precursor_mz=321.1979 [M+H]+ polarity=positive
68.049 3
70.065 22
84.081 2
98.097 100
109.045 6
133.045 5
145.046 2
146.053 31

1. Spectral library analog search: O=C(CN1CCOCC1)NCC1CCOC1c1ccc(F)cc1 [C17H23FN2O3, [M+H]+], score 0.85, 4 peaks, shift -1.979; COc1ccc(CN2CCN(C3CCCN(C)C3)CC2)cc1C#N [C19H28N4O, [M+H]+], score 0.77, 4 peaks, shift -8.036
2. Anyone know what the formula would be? C18H25FN2O2
3. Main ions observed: 146.053 C10H7F+; 133.045 C9H6F+; 109.045 C7H6F+; 98.097 C6H12N+; 70.065 C4H8N+
4. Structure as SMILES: CCN(CC(=O)NCC1CCOC1c1ccc(F)cc1)C1CC1
5. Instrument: Bruker timsTOF Pro 2
6. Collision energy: 60 eV
7. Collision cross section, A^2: 174.6
